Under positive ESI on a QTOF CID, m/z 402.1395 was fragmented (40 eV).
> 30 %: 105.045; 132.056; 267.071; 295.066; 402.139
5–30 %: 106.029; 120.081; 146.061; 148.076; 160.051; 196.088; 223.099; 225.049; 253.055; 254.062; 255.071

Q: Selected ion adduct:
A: [M+H]+
Q: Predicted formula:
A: C22H19N5OS
Q: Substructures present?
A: amide; thioether; benzene ring; pyridine
Q: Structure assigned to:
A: N-methyl-N-phenyl-2-{[4-phenyl-5-(pyridin-4-yl)-4H-1,2,4-triazol-3-yl]sulfanyl}acetamide
Q: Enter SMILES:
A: CN(C(=O)CSc1nnc(-c2ccncc2)n1-c1ccccc1)c1ccccc1
